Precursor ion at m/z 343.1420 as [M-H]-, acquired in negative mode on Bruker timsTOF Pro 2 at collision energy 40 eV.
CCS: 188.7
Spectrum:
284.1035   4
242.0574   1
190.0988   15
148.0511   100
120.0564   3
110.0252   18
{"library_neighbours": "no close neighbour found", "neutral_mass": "344.1485", "formula": "C17H20N4O4", "fragments": "284.1035 C15H14N3O3-, 190.0988 C10H12N3O-, 148.0511 C7H6N3O-, 120.0564 C6H6N3-, 110.0252 C5H4NO2-", "smiles": "CC(C)n1nc(-c2ccco2)cc1NC(=O)CC1CC(=O)NC(=O)C1"}
